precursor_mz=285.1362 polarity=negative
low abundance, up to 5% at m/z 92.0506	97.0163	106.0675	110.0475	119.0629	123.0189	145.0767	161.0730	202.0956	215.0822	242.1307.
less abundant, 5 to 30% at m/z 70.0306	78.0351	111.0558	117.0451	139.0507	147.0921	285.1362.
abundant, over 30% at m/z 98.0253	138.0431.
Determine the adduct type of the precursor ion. [M-H]-. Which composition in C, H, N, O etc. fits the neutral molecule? C15H18N4O2. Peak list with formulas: 147.0921 C9H11N2-; 139.0507 C6H7N2O2-; 138.0431 C6H6N2O2-; 117.0451 C7H5N2-; 78.0351 C5H4N-. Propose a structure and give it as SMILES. Cc1noc(C)c1NC(=O)N(Cc1cccnc1)C1CC1. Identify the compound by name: 1-cyclopropyl-3-(3,5-dimethyl-1,2-oxazol-4-yl)-1-[(pyridin-3-yl)methyl]urea. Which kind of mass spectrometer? Bruker timsTOF Pro 2. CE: 20 eV. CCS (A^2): 168.6.
